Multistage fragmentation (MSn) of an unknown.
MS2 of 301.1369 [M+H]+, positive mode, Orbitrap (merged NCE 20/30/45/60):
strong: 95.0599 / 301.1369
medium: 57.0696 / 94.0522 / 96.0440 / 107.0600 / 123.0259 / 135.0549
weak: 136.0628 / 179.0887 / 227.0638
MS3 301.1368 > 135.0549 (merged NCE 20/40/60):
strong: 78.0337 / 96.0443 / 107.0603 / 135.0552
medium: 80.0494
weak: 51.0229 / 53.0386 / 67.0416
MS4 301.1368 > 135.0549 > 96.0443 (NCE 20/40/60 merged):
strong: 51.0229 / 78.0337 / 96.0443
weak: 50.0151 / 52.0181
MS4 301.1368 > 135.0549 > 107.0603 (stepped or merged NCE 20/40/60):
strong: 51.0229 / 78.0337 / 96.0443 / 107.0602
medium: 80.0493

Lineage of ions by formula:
C17H21N2OS+ -(C10H14S)-> C7H7N2O+ -(C2HN)-> C5H6NO+
C17H21N2OS+ -(C10H14S)-> C7H7N2O+ -(CO)-> C6H7N2+
FORMULA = C17H20N2OS
SMILES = CC(C)(C)c1ccc(SCC(=O)Nc2ccccn2)cc1
